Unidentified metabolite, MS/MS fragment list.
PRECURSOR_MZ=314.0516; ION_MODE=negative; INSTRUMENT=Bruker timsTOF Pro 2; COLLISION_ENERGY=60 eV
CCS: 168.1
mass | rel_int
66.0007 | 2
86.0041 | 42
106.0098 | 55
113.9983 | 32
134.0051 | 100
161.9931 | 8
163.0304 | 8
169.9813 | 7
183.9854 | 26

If [M-H]- is correct, the neutral compound is 314.0516 + 1.0073 = 315.0589 Da.
60 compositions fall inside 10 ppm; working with C13H12ClF2N3O2 (+0.8 ppm; RDBE 8).
Given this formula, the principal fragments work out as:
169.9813 C7H2ClFNO-, loss of C6H9FN2O
161.9931 C6H3ClF2N-, loss of C7H8N2O2
134.0051 C7HFNO-, loss of C6H10ClFN2O
106.0098 C6HFN-, loss of C7H10ClFN2O2
Each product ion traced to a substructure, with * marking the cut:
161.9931 *Nc1c(F)cc(Cl)cc1F
Formula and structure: C13H12ClF2N3O2; CC(CC#N)N(C)C(=O)C(=O)Nc1c(F)cc(Cl)cc1F
